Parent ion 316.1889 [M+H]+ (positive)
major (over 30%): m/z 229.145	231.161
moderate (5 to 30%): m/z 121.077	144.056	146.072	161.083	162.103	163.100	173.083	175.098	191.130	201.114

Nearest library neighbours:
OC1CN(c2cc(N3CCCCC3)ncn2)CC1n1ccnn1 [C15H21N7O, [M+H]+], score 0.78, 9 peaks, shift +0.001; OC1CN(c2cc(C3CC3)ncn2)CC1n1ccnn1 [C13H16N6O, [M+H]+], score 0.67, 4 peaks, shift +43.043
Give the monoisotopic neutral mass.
315.1808
Formulas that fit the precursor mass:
C15H21N7O (+2.7 ppm), C11H26FN3O6 (+3.4 ppm), C15H29N3S2 (+4.2 ppm), C20H23F2N (+5.6 ppm), C10H27FN5O3P (-6.1 ppm); 22 CHNOPSFCl formulas within 10 ppm
Give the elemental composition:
C15H21N7O
Assign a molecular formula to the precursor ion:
C15H22N7O+
Groups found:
alcohol, piperidine, pyrrolidine, pyrimidine
Predicted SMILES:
OC1CN(c2ccnc(N3CCCCC3)n2)CC1n1ccnn1
Which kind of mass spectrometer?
Bruker timsTOF Pro 2
Collision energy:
60 eV
CCS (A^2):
177.0
